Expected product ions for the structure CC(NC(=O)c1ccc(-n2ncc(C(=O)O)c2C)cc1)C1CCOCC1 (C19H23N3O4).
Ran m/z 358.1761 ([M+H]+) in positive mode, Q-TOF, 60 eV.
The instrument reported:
118.0526[100] 155.0615[85] 201.0655[64] 156.0648[47] 229.0599[44] 159.0923[39] 130.0656[36] 117.0567[21] 128.0495[19] 157.0738[17] 156.0445[16] 142.0525[16] 89.0389[13] 132.0458[13] 104.0491[13] 185.0741[12] 144.0458[11] 183.0562[11] 127.0569[10] 115.0551[10]
